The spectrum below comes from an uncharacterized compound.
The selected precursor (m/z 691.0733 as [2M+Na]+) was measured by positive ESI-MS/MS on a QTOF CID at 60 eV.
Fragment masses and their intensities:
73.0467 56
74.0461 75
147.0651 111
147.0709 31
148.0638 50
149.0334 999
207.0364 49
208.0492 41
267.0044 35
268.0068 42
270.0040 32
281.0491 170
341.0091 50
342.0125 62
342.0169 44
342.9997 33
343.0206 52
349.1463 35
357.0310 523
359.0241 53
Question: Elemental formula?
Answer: C15H11FN2O4S
Question: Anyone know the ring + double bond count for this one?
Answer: 11
Question: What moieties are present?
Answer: carboxylic acid; amide; benzene ring; thiophene; aryl fluoride
Question: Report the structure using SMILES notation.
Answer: Cc1ocnc1C(=O)NCc1c(C(=O)O)sc2cccc(F)c12
